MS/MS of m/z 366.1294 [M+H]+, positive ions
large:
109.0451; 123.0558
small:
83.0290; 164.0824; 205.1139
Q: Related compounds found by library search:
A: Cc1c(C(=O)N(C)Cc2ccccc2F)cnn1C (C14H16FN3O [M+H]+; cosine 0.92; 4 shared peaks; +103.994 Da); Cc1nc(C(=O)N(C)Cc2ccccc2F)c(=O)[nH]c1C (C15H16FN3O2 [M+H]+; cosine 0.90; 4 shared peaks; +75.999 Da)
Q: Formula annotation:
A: C17H20FN3O3S
Q: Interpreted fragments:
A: 123.0558 C6H7N2O+, 109.0451 C7H6F+
Q: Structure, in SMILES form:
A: Cc1cc(C(=O)N(Cc2ccccc2F)C2CCS(=O)(=O)C2)n(C)n1
Q: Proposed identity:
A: N-(1,1-dioxo-1lambda6-thiolan-3-yl)-N-[(2-fluorophenyl)methyl]-1,3-dimethyl-1H-pyrazole-5-carboxamide
Q: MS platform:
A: Bruker timsTOF Pro 2
Q: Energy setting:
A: 40 eV
Q: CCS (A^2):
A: 183.1
